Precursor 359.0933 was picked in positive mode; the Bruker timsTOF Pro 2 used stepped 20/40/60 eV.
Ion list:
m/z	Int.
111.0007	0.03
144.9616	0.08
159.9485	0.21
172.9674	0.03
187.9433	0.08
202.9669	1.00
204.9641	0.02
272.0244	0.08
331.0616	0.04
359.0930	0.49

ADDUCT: [M+H]+
PRECURSOR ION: C16H21Cl2N2O3+
FRAGMENTS: 331.0616 C14H17Cl2N2O3+; 272.0244 C12H12Cl2NO2+; 202.9669 C8H5Cl2O2+; 187.9433 C7H2Cl2O2+; 159.9485 C6H2Cl2O+; 144.9616 C6H3Cl2+; 111.0007 C6H4Cl+
FORMULA: C16H20Cl2N2O3
GROUPS: amide; methoxy; tertiary amine; benzene ring; morpholine; pyrrolidine; aryl chloride
SMILES: O1CCN(C2CCN(C(=O)c3cc(Cl)c(Cl)cc3OC)C2)CC1
